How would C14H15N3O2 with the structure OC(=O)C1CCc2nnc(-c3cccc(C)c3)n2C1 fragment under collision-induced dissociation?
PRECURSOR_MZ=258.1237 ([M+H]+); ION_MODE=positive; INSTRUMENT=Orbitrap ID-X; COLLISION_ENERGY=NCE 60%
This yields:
118.0649 (999), 212.1183 (523), 173.0947 (382), 95.0601 (237), 96.0441 (215), 258.1236 (185), 214.1339 (171), 67.0539 (146), 190.0972 (127), 186.1026 (127), 68.0492 (109), 133.0758 (91)
